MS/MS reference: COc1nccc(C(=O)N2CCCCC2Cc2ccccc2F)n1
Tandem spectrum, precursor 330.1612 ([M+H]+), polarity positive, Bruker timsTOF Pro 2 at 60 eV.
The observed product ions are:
over 30%:
109.044 [C7H6F+]
5 to 30%:
115.054 [C9H7+], 135.061 [C9H8F+], 83.029, 133.045 [C9H6F+], 82.029 [C4H4NO+]
up to 5%:
81.045 [C4H5N2+], 103.055 [C8H7+], 84.081 [C5H10N+]
CCS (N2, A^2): 168.5
